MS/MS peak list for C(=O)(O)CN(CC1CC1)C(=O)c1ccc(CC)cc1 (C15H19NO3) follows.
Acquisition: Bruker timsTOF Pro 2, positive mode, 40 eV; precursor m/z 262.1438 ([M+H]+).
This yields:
Mz 133.066 Int 100 C9H9O+; Mz 105.071 Int 50 C8H9+; Mz 103.055 Int 18 C8H7+; Mz 79.055 Int 17 C6H7+; Mz 77.040 Int 10 C6H5+
CCS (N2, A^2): 162.0
